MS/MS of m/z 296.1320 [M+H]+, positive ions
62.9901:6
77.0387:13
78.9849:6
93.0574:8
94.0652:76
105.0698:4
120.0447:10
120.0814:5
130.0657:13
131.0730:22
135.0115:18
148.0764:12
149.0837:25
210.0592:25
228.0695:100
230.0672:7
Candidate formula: C15H21NO3S. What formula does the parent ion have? C15H22NO3S+. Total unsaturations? 6. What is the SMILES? CC(C(=O)N(c1ccccc1)C1CCCC1)S(C)(=O)=O. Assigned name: N-cyclopentyl-2-methanesulfonyl-N-phenylpropanamide. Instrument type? Bruker timsTOF Pro 2. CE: stepped 20/40/60 eV. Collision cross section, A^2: 163.6.
